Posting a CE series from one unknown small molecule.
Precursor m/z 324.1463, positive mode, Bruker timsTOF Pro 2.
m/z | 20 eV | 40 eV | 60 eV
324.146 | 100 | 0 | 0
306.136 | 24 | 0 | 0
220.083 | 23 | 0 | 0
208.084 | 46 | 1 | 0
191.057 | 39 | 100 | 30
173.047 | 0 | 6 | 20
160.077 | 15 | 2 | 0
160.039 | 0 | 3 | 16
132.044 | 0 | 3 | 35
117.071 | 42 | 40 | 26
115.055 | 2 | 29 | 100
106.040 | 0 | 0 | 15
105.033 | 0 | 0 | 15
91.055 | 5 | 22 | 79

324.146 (C17H18N5O2+) is most intense at low collision energy but is overtaken by 115.055 (C9H7+) at high collision energy.
Identify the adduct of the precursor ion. [M+H]+. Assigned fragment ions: 306.136 C17H16N5O+; 220.083 C9H10N5O2+; 208.084 C8H10N5O2+; 191.057 C8H7N4O2+; 173.047 C8H5N4O+; 160.077 C10H10NO+; 117.071 C9H9+; 115.055 C9H7+. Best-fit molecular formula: C17H17N5O2. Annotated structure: C1C(NC(=O)c2nc3ncc(CCO)cn3n2)C1c1ccccc1. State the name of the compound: 6-(2-hydroxyethyl)-N-[(1R,2S)-2-phenylcyclopropyl]-[1,2,4]triazolo[1,5-a]pyrimidine-2-carboxamide.
